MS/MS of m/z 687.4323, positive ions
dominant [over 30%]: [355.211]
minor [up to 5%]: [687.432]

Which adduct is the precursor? [2M+Na]+. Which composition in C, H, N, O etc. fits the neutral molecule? C18H28N4O2. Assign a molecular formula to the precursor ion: C36H56N8NaO4+. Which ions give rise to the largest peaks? 355.211 C18H28N4NaO2+. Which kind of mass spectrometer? Bruker timsTOF Pro 2. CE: 20 eV. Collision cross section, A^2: 273.1.
